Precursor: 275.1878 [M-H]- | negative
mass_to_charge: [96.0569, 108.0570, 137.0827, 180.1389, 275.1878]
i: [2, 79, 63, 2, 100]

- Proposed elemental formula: C15H24N4O
- Interpret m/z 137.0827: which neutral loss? C9H14O
- Which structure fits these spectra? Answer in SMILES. Cc1nc(C2CN(C(=O)CC3CCCCC3C)C2)n[nH]1
- Instrument: Bruker timsTOF Pro 2
- Which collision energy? 20/40/60 eV combined
- Collision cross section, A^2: 178.3
